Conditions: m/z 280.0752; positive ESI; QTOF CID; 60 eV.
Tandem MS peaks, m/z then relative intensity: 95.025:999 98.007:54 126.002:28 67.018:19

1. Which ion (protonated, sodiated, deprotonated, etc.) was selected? [M+H]+
2. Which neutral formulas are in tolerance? C12H13N3O3S (+0.6 ppm), C10H15FNO5P (+2.6 ppm), C9H14FN3O4S (-3.5 ppm); 41 CHNOPSFCl formulas within 10 ppm
3. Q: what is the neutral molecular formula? C12H13N3O3S
4. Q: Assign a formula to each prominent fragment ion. 98.007 C4H4NS+; 95.025 C4H3N2O+
5. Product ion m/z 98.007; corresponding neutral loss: C8H10N2O3
6. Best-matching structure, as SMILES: CCCn1nccc1C(=O)Nc1cc(C(=O)O)cs1
